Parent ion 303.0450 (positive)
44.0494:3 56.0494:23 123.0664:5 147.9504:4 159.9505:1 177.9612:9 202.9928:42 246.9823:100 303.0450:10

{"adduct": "[M+H]+", "neutral_mass": "302.0378", "formula": "C10H15BrN4O2", "fragments": "246.9823 C6H8BrN4O2+; 202.9928 C5H8BrN4+; 147.9504 C2H3BrN3+; 123.0664 C5H7N4+; 56.0494 C3H6N+", "groups": "carbamate, aryl bromide", "smiles": "CC(C)(C)OC(=O)N1CCn2c(Br)nnc2C1", "instrument": "Orbitrap ID-X", "collision_energy": "stepped or merged NCE 15/20/60"}
